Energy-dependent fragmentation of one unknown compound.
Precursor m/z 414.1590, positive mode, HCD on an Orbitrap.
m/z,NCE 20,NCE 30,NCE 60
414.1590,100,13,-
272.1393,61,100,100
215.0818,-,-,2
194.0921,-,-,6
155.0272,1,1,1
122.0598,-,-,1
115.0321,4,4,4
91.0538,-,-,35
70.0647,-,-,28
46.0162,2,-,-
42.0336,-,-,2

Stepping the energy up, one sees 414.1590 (C20H24N5O3S+) lose its lead to 272.1393 (C15H18N3O2+).
Adduct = [M+H]+
Fragments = 272.1393 C15H18N3O2+; 91.0538 C7H7+; 70.0647 C4H8N+
Formula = C20H23N5O3S
Smiles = Cc1csc(NC(=O)CN2CCC3(CC2)NC(=O)N(Cc2ccccc2)C3=O)n1
